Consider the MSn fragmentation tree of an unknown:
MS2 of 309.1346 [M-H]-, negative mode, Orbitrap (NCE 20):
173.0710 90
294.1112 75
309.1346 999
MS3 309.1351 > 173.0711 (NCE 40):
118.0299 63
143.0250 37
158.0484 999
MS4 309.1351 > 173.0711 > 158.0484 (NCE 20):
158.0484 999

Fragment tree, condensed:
C17H17N4O2- -(C7H8N2O)-> C10H9N2O- -(CH3)-> C9H6N2O-
{"formula": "C17H18N4O2", "smiles": "COc1ccc(-c2[nH]ncc2C(=O)NCCn2cccc2)cc1"}
